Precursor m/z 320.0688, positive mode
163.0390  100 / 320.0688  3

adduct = [M+H]+
formula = C16H14ClNO4
fragments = 163.0390 C9H7O3+
smiles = c1(NC(=O)c2ccc3c(c2)OCCO3)cc(Cl)ccc1OC
instrument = Orbitrap ID-X
collision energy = NCE 20
